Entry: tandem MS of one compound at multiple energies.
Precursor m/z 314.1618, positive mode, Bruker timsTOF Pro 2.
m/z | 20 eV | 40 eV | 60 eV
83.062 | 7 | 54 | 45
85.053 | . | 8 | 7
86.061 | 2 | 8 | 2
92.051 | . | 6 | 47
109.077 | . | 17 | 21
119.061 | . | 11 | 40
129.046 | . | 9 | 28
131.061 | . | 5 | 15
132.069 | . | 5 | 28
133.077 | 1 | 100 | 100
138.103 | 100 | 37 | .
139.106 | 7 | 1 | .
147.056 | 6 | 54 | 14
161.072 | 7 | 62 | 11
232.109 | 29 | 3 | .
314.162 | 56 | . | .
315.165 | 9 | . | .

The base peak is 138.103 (C7H12N3+) when the collision energy is low and 133.077 (C8H9N2+) when it is high.
Precursor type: [M+H]+
Annotate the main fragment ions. 232.109 C12H14N3O2+, 161.072 C9H9N2O+, 147.056 C8H7N2O+, 138.103 C7H12N3+, 133.077 C8H9N2+, 132.069 C8H8N2+, 131.061 C8H7N2+, 129.046 C8H5N2+
Candidate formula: C16H19N5O2
Give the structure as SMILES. Cc1cnn(CCNCC(=O)N2CC(=O)Nc3ccccc32)c1
